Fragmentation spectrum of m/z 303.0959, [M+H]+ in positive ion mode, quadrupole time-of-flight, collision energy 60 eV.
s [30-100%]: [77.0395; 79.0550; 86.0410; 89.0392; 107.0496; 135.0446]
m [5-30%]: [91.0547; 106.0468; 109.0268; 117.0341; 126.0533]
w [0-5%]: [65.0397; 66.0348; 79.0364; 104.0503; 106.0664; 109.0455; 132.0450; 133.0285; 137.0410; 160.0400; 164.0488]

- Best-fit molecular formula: C13H13F3N2O3
- Assigned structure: O=C(NCc1cccc(C(=O)O)c1)NC1CC1C(F)(F)F
